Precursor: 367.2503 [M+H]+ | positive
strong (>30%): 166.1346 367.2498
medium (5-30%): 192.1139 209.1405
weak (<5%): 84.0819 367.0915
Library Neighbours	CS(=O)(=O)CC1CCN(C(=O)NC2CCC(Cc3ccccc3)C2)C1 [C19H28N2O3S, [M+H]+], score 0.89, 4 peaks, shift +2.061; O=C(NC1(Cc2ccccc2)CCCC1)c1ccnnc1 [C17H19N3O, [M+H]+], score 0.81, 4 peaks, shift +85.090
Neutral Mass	366.2420
Formula	C22H30N4O
Smiles	n1(C)nccc1C1CCN(C(=O)NC2CCC(Cc3ccccc3)C2)CC1
Instrument	Bruker timsTOF Pro 2
Collision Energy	20 eV
Ccs	182.7
